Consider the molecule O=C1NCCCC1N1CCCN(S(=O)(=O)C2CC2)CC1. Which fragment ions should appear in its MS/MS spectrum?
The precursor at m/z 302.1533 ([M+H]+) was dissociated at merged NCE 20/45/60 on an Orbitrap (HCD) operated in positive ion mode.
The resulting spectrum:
{"productMz": [302.153, 205.101, 70.065, 257.132, 62.018, 99.092, 152.131, 84.081, 58.065, 82.065, 155.118], "int": [100, 45, 42, 20, 7, 6, 4, 3, 3, 2, 2], "annotation": ["C13H24N3O3S+", "C8H17N2O2S+", "C4H8N+", "C12H21N2O2S+", "C2H6S+", "C5H11N2+", "C9H16N2+", "C5H10N+", "C3H8N+", "C5H8N+", "C8H15N2O+"]}
